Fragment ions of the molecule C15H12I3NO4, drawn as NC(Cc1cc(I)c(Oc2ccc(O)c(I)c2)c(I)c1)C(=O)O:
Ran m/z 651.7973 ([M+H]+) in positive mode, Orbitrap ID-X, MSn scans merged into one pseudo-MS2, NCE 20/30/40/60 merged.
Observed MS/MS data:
strong (>30%): 184.0525 197.0600 198.0680 224.0713 225.0786 254.0567
medium (5-30%): 117.0575 169.0653 181.0656 211.0399 259.9579 [C8H7INO+] 605.7903
